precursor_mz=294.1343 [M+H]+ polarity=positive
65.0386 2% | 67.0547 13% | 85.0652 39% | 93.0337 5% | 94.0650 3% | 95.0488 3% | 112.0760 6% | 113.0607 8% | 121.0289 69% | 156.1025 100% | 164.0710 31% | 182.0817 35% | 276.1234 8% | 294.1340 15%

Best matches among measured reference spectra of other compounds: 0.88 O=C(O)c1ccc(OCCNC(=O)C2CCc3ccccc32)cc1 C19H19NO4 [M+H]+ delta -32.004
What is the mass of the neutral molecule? 293.1263
Suggest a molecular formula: C15H19NO5
SMILES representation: O=C(O)c1ccc(OCCNC(=O)C2CCOCC2)cc1
MS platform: Bruker timsTOF Pro 2
Collision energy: stepped 20/40/60 eV
Collision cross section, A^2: 173.5
